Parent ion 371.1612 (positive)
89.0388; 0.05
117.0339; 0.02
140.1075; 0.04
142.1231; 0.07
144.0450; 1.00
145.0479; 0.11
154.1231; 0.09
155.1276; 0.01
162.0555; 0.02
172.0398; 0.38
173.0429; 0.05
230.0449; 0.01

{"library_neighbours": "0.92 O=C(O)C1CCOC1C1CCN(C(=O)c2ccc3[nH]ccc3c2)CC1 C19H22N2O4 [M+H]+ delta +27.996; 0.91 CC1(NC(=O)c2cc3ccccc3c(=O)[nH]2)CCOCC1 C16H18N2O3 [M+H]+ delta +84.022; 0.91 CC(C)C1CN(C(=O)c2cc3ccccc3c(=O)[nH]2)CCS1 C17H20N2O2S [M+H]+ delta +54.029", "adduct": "[M+H]+", "formula": "C20H22N2O5", "fragments": "172.0398 C10H6NO2+, 154.1231 C9H16NO+, 144.0450 C9H6NO+", "rdbe": "11", "smiles": "O=C(OCC(=O)N1CCOC2CCCCC21)c1cc2ccccc2c(=O)[nH]1", "instrument": "Bruker timsTOF Pro 2", "collision_energy": "40 eV", "ccs": "188.6"}
